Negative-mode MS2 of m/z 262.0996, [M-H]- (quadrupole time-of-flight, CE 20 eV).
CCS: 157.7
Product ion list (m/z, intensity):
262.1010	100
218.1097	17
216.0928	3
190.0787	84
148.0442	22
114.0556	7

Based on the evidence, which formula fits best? C13H14FN3O2
Structure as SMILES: O=C(O)C1CCCN1Cc1nc2c(F)cccc2[nH]1
